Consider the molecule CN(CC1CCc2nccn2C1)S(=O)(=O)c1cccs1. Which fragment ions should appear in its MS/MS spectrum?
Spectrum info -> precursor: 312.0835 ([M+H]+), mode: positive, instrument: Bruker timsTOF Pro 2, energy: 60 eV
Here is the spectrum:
81.0455[10] C4H5N2+ / 82.0532[11] C4H6N2+ / 94.0529[2] C5H6N2+ / 95.0610[14] C5H7N2+ / 106.0530[4] C6H6N2+ / 107.0608[13] C6H7N2+ / 119.0610[5] C7H7N2+ / 121.0766[100] C7H9N2+ / 133.0768[2] C8H9N2+ / 135.0925[4] C8H11N2+ / 146.9571[3] C4H3O2S2+
CCS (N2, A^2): 163.3
